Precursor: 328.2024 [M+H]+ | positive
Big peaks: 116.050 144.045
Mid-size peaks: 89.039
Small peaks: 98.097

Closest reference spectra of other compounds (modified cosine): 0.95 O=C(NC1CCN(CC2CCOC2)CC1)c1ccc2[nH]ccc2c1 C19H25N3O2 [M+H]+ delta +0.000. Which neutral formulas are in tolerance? C10H27FN7O2P (+1.0 ppm), C19H25N3O2 (+1.4 ppm), C9H23F2N9O2 (+2.6 ppm); 27 CHNOPSFCl formulas within 10 ppm. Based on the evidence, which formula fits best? C19H25N3O2. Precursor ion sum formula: C19H26N3O2+. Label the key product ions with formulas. 144.045 C9H6NO+; 116.050 C8H6N+; 98.097 C6H12N+. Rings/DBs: 9. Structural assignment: c1c(C(=O)NC2CCN(CC3CCOC3)CC2)cc2ccccn12. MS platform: Bruker timsTOF Pro 2. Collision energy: 60 eV. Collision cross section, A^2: 183.8.
